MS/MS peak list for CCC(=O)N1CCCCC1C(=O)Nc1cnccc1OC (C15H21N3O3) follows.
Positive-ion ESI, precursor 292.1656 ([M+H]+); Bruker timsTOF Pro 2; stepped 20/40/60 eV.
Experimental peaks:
{83.0377 [2.8] C4H5NO+, 84.0819 [100.0] C5H10N+, 110.0484 [24.1] C5H6N2O+, 125.0720 [40.9] C6H9N2O+, 140.1078 [80.4] C8H14NO+, 168.1030 [93.1] C9H14NO2+, 181.0984 [2.4] C9H13N2O2+, 236.1401 [5.1] C12H18N3O2+, 292.1667 [18.2] C15H22N3O3+}
